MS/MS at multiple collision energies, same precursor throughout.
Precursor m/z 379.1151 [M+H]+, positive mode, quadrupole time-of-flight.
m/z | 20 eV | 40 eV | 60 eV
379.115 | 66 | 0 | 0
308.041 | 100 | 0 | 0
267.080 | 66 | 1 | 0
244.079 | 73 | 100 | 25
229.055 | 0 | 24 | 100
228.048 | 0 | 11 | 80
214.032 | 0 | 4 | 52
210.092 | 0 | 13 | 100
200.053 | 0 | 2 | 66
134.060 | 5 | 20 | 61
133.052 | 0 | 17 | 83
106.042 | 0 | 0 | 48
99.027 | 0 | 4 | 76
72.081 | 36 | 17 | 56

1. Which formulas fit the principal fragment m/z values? 308.041 C14H14NO3S2+; 267.080 C12H15N2O3S+; 134.060 C8H8NO+; 133.052 C8H7NO+; 99.027 C5H7S+; 72.081 C4H10N+
2. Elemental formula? C18H22N2O3S2
3. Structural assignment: N(c1cccc(C)c1C(=O)N1CCCC1)S(=O)(=O)c1ccc(CC)s1
